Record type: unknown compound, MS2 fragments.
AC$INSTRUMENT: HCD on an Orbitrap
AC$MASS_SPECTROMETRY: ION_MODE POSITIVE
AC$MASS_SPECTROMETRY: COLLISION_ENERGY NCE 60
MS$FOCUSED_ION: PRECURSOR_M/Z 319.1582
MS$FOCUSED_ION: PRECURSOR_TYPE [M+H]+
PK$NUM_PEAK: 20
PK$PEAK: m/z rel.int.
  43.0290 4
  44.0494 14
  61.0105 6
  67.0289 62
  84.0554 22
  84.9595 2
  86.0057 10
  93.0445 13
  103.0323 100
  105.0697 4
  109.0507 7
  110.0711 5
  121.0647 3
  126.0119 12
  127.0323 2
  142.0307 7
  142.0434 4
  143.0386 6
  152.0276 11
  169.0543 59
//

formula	C16H22N4OS
smiles	Cc1ccc(C(C)C)c(OCCSc2nc(N)cc(N)n2)c1
